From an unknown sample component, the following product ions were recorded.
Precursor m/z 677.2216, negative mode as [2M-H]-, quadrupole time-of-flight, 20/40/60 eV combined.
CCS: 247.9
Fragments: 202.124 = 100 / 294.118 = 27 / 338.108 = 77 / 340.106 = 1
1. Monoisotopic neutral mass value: 339.1140
2. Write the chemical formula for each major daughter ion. 294.118 C15H20NO3S-, 202.124 C13H16NO-
3. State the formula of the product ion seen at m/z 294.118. C15H20NO3S-
4. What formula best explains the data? C16H21NO5S
5. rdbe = 7
6. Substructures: carboxylic acid; amide; sulfone; benzene ring
7. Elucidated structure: Cc1cc(C)cc(CCC(=O)N2CCS(=O)(=O)CC2C(=O)O)c1
